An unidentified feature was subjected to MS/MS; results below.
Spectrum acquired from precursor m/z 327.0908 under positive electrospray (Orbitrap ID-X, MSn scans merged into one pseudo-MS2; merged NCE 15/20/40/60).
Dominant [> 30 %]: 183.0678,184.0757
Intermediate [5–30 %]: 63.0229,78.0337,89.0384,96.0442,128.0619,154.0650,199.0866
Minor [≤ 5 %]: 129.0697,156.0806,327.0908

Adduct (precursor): [M+H]+
Provide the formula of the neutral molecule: C16H14N4O2S
Write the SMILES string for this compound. Cc1nnsc1C(=O)NCc1cccc(Oc2ccccn2)c1
